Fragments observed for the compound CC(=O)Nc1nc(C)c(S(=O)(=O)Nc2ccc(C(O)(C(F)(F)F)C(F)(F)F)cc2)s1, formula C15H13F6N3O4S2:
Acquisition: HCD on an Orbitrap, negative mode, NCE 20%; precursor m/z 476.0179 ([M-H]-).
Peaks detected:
111.002 = 0.34, 190.928 = 0.05, 256.019 = 0.08, 258.034 = 0.19, 406.012 = 0.15 [C12H10F6N3O2S2-], 434.006 = 0.16 [C13H10F6N3O3S2-], 476.016 = 1.00 [C15H12F6N3O4S2-]
